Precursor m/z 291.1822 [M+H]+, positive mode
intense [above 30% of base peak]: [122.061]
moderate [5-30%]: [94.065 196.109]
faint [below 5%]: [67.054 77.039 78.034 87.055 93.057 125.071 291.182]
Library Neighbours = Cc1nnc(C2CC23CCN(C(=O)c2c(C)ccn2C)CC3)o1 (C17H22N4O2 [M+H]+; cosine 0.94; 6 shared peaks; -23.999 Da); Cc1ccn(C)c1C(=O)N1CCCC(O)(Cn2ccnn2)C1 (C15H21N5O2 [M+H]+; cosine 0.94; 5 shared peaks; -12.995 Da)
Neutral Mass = 290.1743
Formula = C15H22N4O2
Smiles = Cc1ccn(C)c1C(=O)N1CCC(N2CCNC2=O)CC1
Name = 1-[1-(1,3-dimethyl-1H-pyrrole-2-carbonyl)piperidin-4-yl]imidazolidin-2-one
Instrument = Bruker timsTOF Pro 2
Collision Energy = stepped 20/40/60 eV
Ccs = 163.2
